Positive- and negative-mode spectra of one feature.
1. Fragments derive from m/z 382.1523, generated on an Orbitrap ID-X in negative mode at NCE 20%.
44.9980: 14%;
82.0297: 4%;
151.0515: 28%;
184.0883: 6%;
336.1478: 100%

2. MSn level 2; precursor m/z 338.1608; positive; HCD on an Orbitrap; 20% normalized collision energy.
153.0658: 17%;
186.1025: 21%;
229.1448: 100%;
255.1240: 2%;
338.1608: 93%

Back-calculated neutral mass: 337.1541 from 382.1523 as [M+HCOO]-; 337.1535 from 338.1608 as [M+H]+.
{"formula": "C18H19N5O2", "fragments": "from the [M+H]+ precursor, 229.1448 C13H17N4+, 186.1025 C11H12N3+, 153.0658 C7H9N2O2+", "smiles": "C(Cn1nc(-c2ccccn2)cc1C1CC1)NC(=O)c1cnoc1C"}
